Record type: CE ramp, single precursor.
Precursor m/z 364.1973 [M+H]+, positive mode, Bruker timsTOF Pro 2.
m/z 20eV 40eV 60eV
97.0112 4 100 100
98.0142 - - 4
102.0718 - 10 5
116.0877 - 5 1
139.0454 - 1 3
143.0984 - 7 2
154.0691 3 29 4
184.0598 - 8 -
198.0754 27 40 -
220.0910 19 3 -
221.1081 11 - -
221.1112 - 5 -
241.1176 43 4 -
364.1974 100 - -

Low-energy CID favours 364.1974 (C18H27FN5S+), whereas high-energy CID favours 97.0112 (C5H5S+).
{"fragments": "241.1176 C12H18FN2S+, 198.0754 C10H13FNS+, 154.0691 C8H12NS+, 97.0112 C5H5S+", "formula": "C18H26FN5S", "smiles": "CN(Cc1nnc(C2CC2)n1C)CC1CC(F)CN1Cc1cccs1"}
